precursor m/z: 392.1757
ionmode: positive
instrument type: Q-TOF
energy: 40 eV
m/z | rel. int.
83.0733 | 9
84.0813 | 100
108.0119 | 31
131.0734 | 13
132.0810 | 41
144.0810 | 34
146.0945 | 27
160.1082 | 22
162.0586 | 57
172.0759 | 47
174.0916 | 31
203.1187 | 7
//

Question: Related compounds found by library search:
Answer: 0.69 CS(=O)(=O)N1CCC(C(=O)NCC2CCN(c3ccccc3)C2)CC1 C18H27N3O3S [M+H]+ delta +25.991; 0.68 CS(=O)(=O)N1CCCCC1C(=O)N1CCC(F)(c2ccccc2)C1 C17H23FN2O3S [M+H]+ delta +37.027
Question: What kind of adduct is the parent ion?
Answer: [M+H]+
Question: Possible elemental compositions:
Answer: C18H25N5O3S (+1.6 ppm), C15H29ClF3N3OS (+3.1 ppm), C10H26FN7O6S (+8.9 ppm); 97 CHNOPSFCl formulas within 10 ppm
Question: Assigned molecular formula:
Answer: C18H25N5O3S
Question: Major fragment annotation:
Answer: 162.0586 C6H12NO2S+; 108.0119 C2H6NO2S+; 84.0813 C5H10N+
Question: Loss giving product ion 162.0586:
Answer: C12H14N4O
Question: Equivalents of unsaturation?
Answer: 9
Question: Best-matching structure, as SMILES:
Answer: Cc1ccc(-n2nnc(C(=O)N(C)C3CCN(S(C)(=O)=O)CC3)c2C)cc1
